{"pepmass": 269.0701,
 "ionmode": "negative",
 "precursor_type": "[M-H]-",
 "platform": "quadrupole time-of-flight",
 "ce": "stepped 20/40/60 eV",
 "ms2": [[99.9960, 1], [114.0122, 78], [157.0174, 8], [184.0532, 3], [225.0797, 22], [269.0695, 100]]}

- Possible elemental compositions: C12H15ClN2O3 (+0.9 ppm), C7H16Cl2N6O (+4.1 ppm), C7H15FN4O4S (-9.0 ppm), C12H15ClF4 (-9.1 ppm); 29 CHNOPSFCl formulas within 10 ppm
- Molecular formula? C12H15ClN2O3
- What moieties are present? carboxylic acid; amide; aryl chloride
- Connectivity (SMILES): c1(C(=O)NC(C)(C(=O)O)C2CC2)cc(Cl)cn1C
